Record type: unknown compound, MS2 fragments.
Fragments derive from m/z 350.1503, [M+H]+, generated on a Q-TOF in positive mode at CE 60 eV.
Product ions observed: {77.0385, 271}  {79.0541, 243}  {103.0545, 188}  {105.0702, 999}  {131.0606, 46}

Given [M+H]+, one obtains M = 350.1503 - 1.0073 = 349.1430 Da.
Of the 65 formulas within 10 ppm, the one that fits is C20H19N3O3 (+1.1 ppm, RDBE 13).
Product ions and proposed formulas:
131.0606 C8H7N2+, loss of C12H13NO3
105.0702 C8H9+, loss of C12H11N3O3
103.0545 C8H7+, loss of C12H13N3O3
79.0541 C6H7+, loss of C14H13N3O3
77.0385 C6H5+, loss of C14H15N3O3; phenyl
Proposed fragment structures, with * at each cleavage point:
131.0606 *c1cnc2ccccc2n1
105.0702 *Cc1ccccc1C
103.0545 *Cc1ccccc1C
79.0541 *c1ccccc1*
This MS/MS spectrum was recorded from COC(=O)CN(Cc1ccccc1C)C(=O)c1cnc2ccccc2n1, which has the formula C20H19N3O3.
